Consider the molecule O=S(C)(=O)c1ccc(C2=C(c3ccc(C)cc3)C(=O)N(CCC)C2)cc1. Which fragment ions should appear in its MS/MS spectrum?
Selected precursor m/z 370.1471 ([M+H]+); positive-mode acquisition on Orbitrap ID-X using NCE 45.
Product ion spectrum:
[Peak: 370.146 / 10 [C21H24NO3S+]; Peak: 278.084 / 47 [C14H16NO3S+]; Peak: 250.053 / 7 [C12H12NO3S+]; Peak: 236.037 / 100 [C11H10NO3S+]; Peak: 206.109 / 28 [C16H14+]; Peak: 199.099 / 5 [C13H13NO+]; Peak: 188.107 / 7 [C12H14NO+]; Peak: 174.055 / 11; Peak: 173.047 / 7; Peak: 157.052 / 50; Peak: 119.049 / 12; Peak: 93.070 / 5 [C7H9+]]
